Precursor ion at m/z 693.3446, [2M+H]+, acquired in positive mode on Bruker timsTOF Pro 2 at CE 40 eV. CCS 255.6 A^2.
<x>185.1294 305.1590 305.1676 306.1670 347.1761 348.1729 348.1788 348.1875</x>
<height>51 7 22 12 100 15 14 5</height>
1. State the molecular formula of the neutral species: C19H23FN2O3
2. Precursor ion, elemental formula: C38H47F2N4O6+
3. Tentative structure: CC(=O)N1CCOC2CCN(C(=O)CC=Cc3ccccc3F)CC21
